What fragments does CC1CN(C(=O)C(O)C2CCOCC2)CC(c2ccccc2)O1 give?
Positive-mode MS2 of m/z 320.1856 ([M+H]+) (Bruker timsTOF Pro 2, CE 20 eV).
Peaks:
97.065 (2), 115.076 (5), 160.113 (18), 178.123 (85), 272.166 (6), 284.165 (3), 302.176 (16), 320.186 (100)
